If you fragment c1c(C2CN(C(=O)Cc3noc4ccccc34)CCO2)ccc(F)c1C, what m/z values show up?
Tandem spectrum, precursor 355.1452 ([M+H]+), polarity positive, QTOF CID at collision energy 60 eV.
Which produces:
strong (>30%): 132.045 77.039 146.054 [C10H7F+] 151.080 [C9H10FN+] 104.050 123.061 [C8H8F+] 135.056 148.057 [C9H7FN+] 109.046 [C7H6F+] 136.063 162.072 [C10H9FN+]
medium (5-30%): 115.055 102.035 134.053 [C9H7F+] 150.073 [C9H9FN+] 117.058 137.072 105.034 164.088 [C10H11FN+]
